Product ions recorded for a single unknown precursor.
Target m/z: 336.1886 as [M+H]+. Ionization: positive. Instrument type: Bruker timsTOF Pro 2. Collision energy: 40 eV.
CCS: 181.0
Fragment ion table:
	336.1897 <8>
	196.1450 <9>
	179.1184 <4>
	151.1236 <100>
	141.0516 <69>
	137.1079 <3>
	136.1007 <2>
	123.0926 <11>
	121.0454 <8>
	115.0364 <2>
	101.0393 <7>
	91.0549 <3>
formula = C18H23F2N3O
groups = amide, benzene ring, pyrazole, aryl fluoride
smiles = CCc1nn(C)c(CC)c1CC(=O)NC(C)c1cccc(F)c1F
